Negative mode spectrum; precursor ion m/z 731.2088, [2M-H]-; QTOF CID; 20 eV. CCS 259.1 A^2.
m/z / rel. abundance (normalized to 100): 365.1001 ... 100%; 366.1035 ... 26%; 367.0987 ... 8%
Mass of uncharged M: 366.1072
Suggest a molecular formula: C17H22N2O3S2
Assign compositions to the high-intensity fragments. 365.1001 C17H21N2O3S2-
